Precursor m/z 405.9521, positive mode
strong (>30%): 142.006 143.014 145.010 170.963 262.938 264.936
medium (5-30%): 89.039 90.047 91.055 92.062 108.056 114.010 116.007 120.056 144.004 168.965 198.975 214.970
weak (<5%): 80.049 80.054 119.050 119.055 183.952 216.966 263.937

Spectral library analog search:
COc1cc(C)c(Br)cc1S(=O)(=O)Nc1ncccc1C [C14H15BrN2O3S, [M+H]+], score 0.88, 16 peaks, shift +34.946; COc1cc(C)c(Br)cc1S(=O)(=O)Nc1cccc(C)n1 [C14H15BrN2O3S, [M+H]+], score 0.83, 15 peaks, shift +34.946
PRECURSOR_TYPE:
[M+H]+
Q: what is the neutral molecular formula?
C14H13BrClNO4S
What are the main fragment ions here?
262.938 C8H8BrO3S+; 168.965 C7H6Br+; 142.006 C6H5ClNO+; 91.055 C7H7+; 90.047 C7H6+
What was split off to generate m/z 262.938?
C6H6ClNO
Identify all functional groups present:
phenol; methoxy; aniline nitrogen; sulfonamide; benzene ring; aryl chloride; aryl bromide
Which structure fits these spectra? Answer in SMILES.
COc1cc(C)c(Br)cc1S(=O)(=O)Nc1cc(Cl)ccc1O
Which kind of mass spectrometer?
Bruker timsTOF Pro 2
Which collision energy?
stepped 20/40/60 eV
CCS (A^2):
182.6
